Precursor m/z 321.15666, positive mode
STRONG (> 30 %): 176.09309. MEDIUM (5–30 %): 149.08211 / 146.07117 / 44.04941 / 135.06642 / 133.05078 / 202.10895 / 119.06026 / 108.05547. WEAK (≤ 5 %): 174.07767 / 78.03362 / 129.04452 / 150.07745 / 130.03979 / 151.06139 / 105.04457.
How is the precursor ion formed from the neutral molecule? [M+H]+
Monoisotopic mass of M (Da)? 320.1498
Molecular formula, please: C16H16N8
Major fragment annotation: 202.10895 C10H12N5+; 176.09309 C8H10N5+; 174.07767 C8H8N5+; 146.07117 C8H8N3+; 135.06642 C6H7N4+; 133.05078 C6H5N4+; 119.06026 C7H7N2+; 44.04941 C2H6N+
Write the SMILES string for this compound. Cn1cnc2c(N3CCN(c4cnccc4C#N)CC3)ncnc21
Instrument: Orbitrap ID-X
CE: NCE 60%
